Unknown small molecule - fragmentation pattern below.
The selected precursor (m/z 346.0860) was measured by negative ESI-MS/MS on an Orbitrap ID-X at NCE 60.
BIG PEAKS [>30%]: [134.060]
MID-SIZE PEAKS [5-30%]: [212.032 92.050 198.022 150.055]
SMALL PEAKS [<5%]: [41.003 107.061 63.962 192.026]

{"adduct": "[M-H]-", "formula": "C16H17N3O4S", "groups": "amide, sulfonamide, benzene ring", "smiles": "CC(=O)Nc1ccc(S(=O)(=O)NNC(=O)c2cccc(C)c2)cc1", "name": "N-(4-{[2-(3-methylbenzoyl)hydrazino]sulfonyl}phenyl)acetamide"}
